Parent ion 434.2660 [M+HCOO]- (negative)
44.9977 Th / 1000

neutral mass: 389.2678
formula: C22H35N3O3
precursor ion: C23H36N3O5-
smiles: CC1CC(CNC(=O)NCC2CCN(CC(O)c3ccccc3)CC2)CCO1
instrument: Orbitrap ID-X
collision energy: 60% (normalized)
